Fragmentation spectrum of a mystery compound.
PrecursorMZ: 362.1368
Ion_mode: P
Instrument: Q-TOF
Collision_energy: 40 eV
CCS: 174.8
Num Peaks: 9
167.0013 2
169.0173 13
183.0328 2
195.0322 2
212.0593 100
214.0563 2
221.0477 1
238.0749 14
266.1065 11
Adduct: [M+H]+
Precursor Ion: C17H21ClN5O2+
Fragments: 266.1065 C13H17ClN3O+, 238.0749 C11H13ClN3O+, 212.0593 C9H11ClN3O+, 169.0173 C7H6ClN2O+
Formula: C17H20ClN5O2
Rdbe: 10
Smiles: CN(C)C(=O)c1cnc(N2CCC(Oc3cnccn3)CC2)c(Cl)c1
